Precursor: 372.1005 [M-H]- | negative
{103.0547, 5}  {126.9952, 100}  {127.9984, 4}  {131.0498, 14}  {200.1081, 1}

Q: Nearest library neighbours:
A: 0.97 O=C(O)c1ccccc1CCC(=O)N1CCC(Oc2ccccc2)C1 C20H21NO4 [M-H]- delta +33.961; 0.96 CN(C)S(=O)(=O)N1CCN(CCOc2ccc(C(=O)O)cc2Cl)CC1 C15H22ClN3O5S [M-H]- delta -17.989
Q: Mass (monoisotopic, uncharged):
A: 373.1081
Q: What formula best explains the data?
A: C20H20ClNO4
Q: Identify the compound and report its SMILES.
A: C1C(Oc2ccccc2Cl)CCN1C(=O)CCc1ccccc1C(=O)O
Q: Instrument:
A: Bruker timsTOF Pro 2
Q: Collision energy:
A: 40 eV
Q: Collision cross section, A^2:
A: 185.4
